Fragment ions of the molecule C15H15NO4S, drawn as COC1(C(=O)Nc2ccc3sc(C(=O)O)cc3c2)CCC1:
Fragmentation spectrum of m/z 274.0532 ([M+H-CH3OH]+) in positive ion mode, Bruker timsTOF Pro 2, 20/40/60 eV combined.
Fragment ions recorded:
strong (>30%): 274.053
medium (5-30%): 89.039 109.011 121.011 165.001 173.030 176.053 186.038 188.017 188.054 192.013 206.028 212.053 230.061 232.006 246.022
CCS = 162.9
